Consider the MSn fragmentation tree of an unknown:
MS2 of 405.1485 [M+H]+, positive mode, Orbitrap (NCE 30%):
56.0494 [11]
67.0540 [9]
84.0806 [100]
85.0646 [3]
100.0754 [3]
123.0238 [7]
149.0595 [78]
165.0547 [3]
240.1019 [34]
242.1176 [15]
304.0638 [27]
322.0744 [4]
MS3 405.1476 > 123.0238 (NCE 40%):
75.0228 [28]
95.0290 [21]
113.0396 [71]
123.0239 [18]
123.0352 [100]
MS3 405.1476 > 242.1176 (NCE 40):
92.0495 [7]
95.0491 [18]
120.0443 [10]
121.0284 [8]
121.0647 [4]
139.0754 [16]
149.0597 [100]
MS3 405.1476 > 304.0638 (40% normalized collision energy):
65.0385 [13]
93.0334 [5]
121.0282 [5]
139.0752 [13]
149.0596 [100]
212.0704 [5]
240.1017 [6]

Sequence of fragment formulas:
C20H25N2O5S+ -(C5H9NO3S)-> C15H16NO2+
C20H25N2O5S+ -(C5H11NO)-> C15H14NO4S+
{"formula": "C20H24N2O5S", "smiles": "CCOc1cccc(C(=O)Nc2ccc(S(=O)(=O)NCC3CCCO3)cc2)c1"}
